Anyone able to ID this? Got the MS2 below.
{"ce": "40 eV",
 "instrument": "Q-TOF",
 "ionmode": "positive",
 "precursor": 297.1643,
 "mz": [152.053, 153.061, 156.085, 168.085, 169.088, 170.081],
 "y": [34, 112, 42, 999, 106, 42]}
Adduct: [M+H]+
What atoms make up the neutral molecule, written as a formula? C15H24N2O2S
Resolved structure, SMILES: CC(C)(C)c1csc(CCNC(=O)C2CCOCC2)n1
